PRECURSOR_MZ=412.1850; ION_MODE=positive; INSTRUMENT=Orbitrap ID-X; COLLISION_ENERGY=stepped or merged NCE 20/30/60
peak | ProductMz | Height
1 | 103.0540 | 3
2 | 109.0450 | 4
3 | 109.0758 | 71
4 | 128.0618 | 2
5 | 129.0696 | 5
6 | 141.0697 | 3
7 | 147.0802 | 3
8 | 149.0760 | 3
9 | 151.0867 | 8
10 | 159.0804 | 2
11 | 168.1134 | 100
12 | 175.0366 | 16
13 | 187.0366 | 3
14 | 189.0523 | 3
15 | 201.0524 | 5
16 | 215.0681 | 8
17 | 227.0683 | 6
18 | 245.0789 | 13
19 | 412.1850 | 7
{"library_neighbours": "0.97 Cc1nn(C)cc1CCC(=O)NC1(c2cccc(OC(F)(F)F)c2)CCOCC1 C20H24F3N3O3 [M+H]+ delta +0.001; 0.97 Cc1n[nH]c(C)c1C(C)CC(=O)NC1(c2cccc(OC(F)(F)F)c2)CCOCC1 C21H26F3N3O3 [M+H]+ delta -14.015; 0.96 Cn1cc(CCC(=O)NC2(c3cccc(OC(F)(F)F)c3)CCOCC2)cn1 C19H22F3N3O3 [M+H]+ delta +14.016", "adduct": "[M+H]+", "formula": "C20H24F3N3O3", "groups": "amide; benzene ring; pyrazole; trifluoromethyl", "smiles": "Cc1c(CCC(=O)NC2(c3cccc(OC(F)(F)F)c3)CCOCC2)cnn1C"}
